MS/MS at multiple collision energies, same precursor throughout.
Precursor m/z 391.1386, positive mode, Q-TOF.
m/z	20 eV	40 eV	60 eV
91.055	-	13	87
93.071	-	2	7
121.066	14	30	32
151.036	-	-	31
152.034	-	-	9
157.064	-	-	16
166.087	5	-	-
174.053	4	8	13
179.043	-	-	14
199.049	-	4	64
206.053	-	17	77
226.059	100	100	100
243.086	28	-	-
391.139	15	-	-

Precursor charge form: [M+H]+
Major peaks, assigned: 243.086 C10H10F3N4+, 226.059 C10H7F3N3+, 174.053 C8H7F3N+
What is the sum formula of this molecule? C19H17F3N4O2
Proposed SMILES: COc1ccccc1CC(=O)NC(c1cccc(C(F)(F)F)c1)c1nnc[nH]1
